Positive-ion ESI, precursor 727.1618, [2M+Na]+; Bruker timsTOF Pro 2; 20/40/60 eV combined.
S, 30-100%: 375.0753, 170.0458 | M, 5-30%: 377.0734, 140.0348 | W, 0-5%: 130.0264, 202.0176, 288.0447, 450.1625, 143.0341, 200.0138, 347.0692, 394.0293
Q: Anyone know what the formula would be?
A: C15H12N8OS
Q: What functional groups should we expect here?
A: methoxy; benzene ring
Q: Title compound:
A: 1-(2-methoxyphenyl)-5-[(1-phenyl-1H-1,2,3,4-tetrazol-5-yl)sulfanyl]-1H-1,2,3,4-tetrazole
Q: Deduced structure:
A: COc1ccccc1-n1nnnc1Sc1nnnn1-c1ccccc1
